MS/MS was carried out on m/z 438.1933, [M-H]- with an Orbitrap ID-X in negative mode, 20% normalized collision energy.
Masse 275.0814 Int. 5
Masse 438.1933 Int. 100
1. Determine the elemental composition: C26H25N5O2
2. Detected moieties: amide; benzene ring; pyridine; indole; piperazine
3. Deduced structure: Cc1cccc(C(=O)Nc2c(C(=O)N3CCN(c4ccccn4)CC3)[nH]c3ccccc23)c1
